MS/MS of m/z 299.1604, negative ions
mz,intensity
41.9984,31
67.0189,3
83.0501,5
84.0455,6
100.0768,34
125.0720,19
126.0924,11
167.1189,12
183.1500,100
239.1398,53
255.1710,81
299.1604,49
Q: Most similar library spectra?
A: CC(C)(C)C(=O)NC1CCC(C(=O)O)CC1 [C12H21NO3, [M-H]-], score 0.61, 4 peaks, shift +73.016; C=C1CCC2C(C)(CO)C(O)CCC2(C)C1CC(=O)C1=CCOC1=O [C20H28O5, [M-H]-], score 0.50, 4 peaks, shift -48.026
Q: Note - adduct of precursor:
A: [M-H]-
Q: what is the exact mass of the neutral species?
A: 300.1685
Q: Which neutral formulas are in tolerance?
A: C17H29ClS (-0.6 ppm), C14H24N2O5 (-2.8 ppm), C14H27ClF2O2 (+3.0 ppm), C20H22F2 (-4.3 ppm); 10 CHNOPSFCl formulas within 5 ppm
Q: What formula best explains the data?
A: C14H24N2O5
Q: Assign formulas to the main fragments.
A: 255.1710 C13H23N2O3-; 239.1398 C12H19N2O3-; 183.1500 C10H19N2O-; 167.1189 C9H15N2O-; 126.0924 C7H12NO-; 125.0720 C6H9N2O-; 100.0768 C5H10NO-; 41.9984 CNO-
Q: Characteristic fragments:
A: 41.9984 = cyanate
Q: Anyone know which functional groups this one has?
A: carboxylic acid; amide; carbamate; piperidine
Q: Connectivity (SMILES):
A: CCOC(=O)N1CCC(NC(=O)CC(C)CC(=O)O)CC1
Q: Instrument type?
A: Orbitrap ID-X, MSn scans merged into one pseudo-MS2
Q: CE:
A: NCE 20/40/45/60 merged
